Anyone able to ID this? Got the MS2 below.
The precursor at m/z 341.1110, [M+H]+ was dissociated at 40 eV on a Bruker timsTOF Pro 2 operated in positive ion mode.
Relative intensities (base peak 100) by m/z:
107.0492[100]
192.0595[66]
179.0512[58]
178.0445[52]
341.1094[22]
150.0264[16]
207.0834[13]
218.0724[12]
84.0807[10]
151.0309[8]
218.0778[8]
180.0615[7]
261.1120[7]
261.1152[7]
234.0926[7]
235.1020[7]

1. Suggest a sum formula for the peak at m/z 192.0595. C9H10N3S+
2. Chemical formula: C14H20N4O2S2
3. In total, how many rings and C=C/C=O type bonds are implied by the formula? 7
4. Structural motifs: tertiary amine, aniline nitrogen, piperazine, thiophene, pyrimidine
5. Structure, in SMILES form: c1nc(N2CCN(CCS(C)(=O)=O)CC2)c2c(C)csc2n1
